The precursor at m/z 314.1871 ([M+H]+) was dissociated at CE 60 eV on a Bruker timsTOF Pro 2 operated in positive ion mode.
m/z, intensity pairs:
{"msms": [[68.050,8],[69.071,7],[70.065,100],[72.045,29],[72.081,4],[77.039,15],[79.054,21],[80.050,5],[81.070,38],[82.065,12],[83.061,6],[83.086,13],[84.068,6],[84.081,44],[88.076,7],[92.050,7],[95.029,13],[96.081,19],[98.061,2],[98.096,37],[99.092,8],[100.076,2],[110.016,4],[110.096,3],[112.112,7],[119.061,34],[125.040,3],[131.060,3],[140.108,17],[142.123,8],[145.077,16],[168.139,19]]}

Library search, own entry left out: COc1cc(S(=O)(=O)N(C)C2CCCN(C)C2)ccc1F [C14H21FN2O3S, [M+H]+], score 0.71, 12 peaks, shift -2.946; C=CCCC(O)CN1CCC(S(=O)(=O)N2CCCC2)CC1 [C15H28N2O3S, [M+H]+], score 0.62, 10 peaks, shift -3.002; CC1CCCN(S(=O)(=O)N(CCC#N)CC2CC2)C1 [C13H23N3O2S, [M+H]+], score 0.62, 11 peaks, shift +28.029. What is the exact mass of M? 313.1790. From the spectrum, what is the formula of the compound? C18H23N3O2. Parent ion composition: C18H24N3O2+. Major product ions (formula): 84.081 C5H10N+; 81.070 C6H9+; 70.065 C4H8N+. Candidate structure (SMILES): CC(C(=O)N1CCOC2CCCCC21)n1cnc2ccccc21.
